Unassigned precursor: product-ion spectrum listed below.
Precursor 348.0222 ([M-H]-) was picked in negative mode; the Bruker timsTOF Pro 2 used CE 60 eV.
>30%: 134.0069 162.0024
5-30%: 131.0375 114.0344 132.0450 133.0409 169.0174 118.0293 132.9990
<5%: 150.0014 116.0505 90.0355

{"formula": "C15H12ClN3O3S", "smiles": "Cc1ccc(C#N)cc1S(=O)(=O)Nc1ccc(C(N)=O)c(Cl)c1"}
